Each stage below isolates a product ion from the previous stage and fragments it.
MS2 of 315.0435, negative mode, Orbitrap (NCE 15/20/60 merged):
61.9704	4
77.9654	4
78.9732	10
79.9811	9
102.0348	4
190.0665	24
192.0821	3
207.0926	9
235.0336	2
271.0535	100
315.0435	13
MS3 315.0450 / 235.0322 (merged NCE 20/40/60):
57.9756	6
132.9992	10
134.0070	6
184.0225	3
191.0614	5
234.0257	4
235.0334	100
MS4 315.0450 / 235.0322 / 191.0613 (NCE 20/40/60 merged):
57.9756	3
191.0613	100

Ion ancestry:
C15H11N2O4S-, minus CH4O4 gives C14H7N2S-, minus CS gives C13H7N2-
Question: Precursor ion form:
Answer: [M-H]-
Question: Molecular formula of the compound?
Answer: C15H12N2O4S
Question: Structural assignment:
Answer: OC(=O)c1ccccc1N(C)C1=NS(=O)(=O)c2ccccc21
